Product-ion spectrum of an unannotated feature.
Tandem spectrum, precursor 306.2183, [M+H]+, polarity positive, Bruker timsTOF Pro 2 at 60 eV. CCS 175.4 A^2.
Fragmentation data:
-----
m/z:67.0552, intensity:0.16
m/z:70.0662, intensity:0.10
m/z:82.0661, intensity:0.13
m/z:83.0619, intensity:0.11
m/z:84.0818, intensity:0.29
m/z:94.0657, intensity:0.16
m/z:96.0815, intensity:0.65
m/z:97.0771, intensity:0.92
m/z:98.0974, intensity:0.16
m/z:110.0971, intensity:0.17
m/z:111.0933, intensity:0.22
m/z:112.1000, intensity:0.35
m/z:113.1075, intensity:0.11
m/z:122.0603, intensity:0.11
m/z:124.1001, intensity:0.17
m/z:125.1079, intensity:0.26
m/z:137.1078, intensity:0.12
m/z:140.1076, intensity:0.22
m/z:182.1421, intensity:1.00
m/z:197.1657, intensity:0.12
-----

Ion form [M+H]+; neutral M computed as 306.2183 - 1.0073 = 305.2110.
A 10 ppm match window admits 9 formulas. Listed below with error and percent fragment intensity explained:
C10H27N9S 0.0 ppm, 88%
C14H28FN3O3 -1.5 ppm, 87%
C17H27N3O2 +2.3 ppm, 94%
C10H24FN9O +7.3 ppm, 92%
C12H25F2N7 -9.6 ppm, 88%
Rather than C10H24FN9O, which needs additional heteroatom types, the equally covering C17H27N3O2 is selected (+2.3 ppm, RDBE 6).
Taking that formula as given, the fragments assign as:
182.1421 C10H18N2O+, loss of C7H10NO
125.1079 C7H13N2+, loss of C10H15NO2
112.1000 C6H12N2+, loss of C11H16NO2
111.0933 C6H11N2+, loss of C11H17NO2
97.0771 C5H9N2+, loss of C12H19NO2
96.0815 C6H10N+, loss of C11H18N2O2
84.0818 C5H10N+, loss of C12H18N2O2
Cleavage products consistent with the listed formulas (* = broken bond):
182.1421 *N1CCN(C2CCOCC2)CC1C
112.1000 *CN1CCN(*)CC1C
111.0933 *CN1CCN(*)CC1C
97.0771 *N1CCN(*)C(C)C1
Our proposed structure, CC1CN(C2CCOCC2)CCN1Cc1ncc(C2CC2)o1, matches the formula C17H27N3O2.
